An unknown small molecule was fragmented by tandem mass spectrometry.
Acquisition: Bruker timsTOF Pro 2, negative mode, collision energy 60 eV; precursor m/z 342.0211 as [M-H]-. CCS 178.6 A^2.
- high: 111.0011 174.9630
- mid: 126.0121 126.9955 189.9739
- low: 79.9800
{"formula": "C14H14ClNO5S", "smiles": "O=C(O)c1ccc(S(=O)(=O)NC2CC3OC2C2CC32)c(Cl)c1", "name": "rac-3-chloro-4-{[(1R,2S,4R,5R,6S)-8-oxatricyclo[3.2.1.0,2,4]octan-6-yl]sulfamoyl}benzoic acid"}
